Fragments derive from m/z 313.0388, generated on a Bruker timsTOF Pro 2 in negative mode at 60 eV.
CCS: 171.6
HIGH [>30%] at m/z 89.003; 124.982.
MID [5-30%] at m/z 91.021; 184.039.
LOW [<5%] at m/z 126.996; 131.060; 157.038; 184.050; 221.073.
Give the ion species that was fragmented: [M-H]-
Calc. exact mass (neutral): 314.0458
What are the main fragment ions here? 221.073 C14H9N2O-, 124.982 C6H2ClO-, 91.021 C6H3O-, 89.003 C6HO-
What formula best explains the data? C16H11ClN2O3
Which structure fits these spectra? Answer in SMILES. c12cc(C(=O)Nc3cccc(C)c3C#N)cc(Cl)c1OCO2
